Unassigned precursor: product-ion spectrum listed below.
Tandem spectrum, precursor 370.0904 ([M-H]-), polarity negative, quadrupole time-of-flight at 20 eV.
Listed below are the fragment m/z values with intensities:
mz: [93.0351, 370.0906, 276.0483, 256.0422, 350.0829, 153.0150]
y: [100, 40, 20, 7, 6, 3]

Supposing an [M-H]- ion, M works out to 370.0904 + 1.0073 = 371.0977 Da.
Mass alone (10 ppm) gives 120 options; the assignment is C20H15F2NO4, error +2.1 ppm, RDBE 13.
Reading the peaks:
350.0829 C20H13FNO4-, loss of hydrogen fluoride (FH)
276.0483 C14H8F2NO3-, loss of C6H6O
93.0351 C6H5O-, loss of C14H9F2NO3
Fragmentation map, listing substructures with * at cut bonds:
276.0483 *Cc1ccoc1C(=O)NC1COc2cc(F)cc(F)c21
93.0351 *Oc1ccccc1
Formula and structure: C20H15F2NO4; O=C(NC1COc2cc(F)cc(F)c21)c1occc1COc1ccccc1
